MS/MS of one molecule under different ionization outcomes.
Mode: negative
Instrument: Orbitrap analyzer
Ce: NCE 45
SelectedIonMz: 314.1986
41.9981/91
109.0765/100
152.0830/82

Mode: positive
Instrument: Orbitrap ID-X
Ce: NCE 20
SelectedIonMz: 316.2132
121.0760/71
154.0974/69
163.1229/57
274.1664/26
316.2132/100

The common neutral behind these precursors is 315.2059 from 314.1986 as [M-H]-, 315.2059 from 316.2132 as [M+H]+.
{"formula": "C17H25N5O", "fragments": "from the [M+H]+ precursor, 274.1664 C14H20N5O+; 163.1229 C10H15N2+; 154.0974 C7H12N3O+; 121.0760 C7H9N2+", "smiles": "Cc1n[nH]c(C)c1CC(=O)NC1CCCc2cnn(C(C)C)c21"}
